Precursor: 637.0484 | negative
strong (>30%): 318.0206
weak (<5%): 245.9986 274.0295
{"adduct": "[2M-H]-", "neutral_mass": "319.0281", "formula": "C12H14ClNO5S", "fragments": "318.0206 C12H13ClNO5S-", "groups": "carboxylic acid, alcohol, sulfonamide, benzene ring, aryl chloride", "smiles": "c1(C)c(Cl)cc(S(=O)(=O)N2CCC2CO)cc1C(=O)O", "instrument": "Bruker timsTOF Pro 2", "collision_energy": "20 eV", "ccs": "225.0"}
